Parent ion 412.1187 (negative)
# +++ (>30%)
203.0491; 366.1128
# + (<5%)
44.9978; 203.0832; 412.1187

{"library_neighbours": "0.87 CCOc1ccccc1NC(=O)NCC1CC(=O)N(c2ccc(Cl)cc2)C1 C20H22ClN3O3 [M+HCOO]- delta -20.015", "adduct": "[M+HCOO]-", "candidate_formulas": "C16H21N3O5S (+0.8 ppm), C24H17NO3 (-0.9 ppm), C17H17N7OS (-2.8 ppm), C10H22N7O4PS (+3.6 ppm); 53 CHNOPSFCl formulas within 5 ppm", "formula": "C16H21N3O5S", "rdbe": "8", "smiles": "COc1ccc(CNC(=O)N2CC3(C2)C(C(N)=O)CCS3(=O)=O)cc1", "instrument": "Orbitrap ID-X", "collision_energy": "NCE 15"}
